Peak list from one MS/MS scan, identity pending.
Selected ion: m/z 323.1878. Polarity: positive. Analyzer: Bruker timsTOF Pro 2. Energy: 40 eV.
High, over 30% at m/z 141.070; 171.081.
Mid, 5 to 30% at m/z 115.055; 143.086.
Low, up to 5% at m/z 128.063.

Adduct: [M+H]+
Formula: C19H22N4O
Groups: methoxy, tertiary amine, benzene ring, piperidine
Smiles: COc1ccc2ccccc2c1CN1CCCC(c2nnc[nH]2)C1
